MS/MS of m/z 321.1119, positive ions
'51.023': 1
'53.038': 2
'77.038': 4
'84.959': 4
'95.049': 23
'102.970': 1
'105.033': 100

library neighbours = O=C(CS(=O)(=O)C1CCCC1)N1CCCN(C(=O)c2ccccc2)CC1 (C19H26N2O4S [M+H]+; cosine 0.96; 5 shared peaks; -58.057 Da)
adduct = [M+H]+
formula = C20H16O4
diagnostic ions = 105.033 = benzoyl; 77.038 = phenyl
rdbe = 13
smiles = c12ccc(OC(=O)c3ccccc3)cc1oc(=O)c1c2CCCC1
instrument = Orbitrap ID-X
collision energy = NCE 60
